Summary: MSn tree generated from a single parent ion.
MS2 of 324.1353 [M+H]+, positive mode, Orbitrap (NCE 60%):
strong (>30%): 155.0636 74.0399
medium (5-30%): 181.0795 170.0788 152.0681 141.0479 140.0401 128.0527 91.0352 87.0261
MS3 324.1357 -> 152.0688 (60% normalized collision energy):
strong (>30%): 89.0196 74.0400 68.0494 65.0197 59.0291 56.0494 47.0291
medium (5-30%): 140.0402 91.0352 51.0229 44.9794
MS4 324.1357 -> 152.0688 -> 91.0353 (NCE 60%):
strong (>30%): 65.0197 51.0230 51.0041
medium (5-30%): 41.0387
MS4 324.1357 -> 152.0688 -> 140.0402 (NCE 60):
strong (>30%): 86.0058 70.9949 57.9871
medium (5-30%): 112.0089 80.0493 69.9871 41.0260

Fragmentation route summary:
C13H21F3N3OS+ -(C7H12N2OS)-> C6H9F3N+ -(C2H4FN)-> C4H5F2+
Best-fit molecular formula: C13H20F3N3OS. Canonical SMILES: OC(C)(CN1CCN(c2ncc(CC)s2)CC1)C(F)(F)F.
